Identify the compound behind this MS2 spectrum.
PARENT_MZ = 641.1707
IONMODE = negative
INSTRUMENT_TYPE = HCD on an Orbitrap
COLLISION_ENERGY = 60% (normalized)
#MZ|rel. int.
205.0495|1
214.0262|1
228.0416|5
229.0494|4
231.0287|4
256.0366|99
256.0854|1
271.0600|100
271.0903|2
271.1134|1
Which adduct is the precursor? [M+HCOO]-
Which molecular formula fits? C27H32O15
Which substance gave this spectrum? Isorubrofusarin-6-O-|A-gentiobioside
Top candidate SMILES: COc1cc(OC2OC(COC3OC(CO)C(O)C(O)C3O)C(O)C(O)C2O)c2c(c1)cc(O)c1c(=O)cc(C)oc12
Family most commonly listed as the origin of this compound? Fabaceae
